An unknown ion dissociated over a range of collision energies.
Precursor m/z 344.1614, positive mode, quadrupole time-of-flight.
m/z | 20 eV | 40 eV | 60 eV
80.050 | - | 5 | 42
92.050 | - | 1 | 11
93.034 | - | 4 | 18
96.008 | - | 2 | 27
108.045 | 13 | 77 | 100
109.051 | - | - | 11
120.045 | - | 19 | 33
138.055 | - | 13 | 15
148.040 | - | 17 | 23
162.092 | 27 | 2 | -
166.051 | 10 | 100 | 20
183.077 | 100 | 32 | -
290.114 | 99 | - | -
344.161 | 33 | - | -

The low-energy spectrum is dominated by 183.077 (C8H11N2O3+), the high-energy spectrum by 108.045 (C6H6NO+).
How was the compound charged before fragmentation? [M+H]+
For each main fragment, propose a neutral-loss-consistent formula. 290.114 C14H16N3O4+; 183.077 C8H11N2O3+; 166.051 C8H8NO3+; 162.092 C10H12NO+; 148.040 C8H6NO2+; 138.055 C7H8NO2+; 120.045 C7H6NO+; 108.045 C6H6NO+
What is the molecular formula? C18H21N3O4
Structure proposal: O=C(NCc1ccc(OCC2CC2)nc1)c1ncoc1C1CCCO1
